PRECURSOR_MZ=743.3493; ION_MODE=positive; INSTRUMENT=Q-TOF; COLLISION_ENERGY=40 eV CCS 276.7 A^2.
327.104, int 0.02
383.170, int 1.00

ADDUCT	[2M+Na]+
NEUTRAL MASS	360.1798
FORMULA	C18H24N4O4
RDBE	9
